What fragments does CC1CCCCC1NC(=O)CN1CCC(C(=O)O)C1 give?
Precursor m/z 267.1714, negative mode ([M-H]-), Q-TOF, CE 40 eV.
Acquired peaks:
m/z,I(rel)
126.056,11
169.134,100
181.131,4
223.182,9
267.171,11
CCS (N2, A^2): 176.5
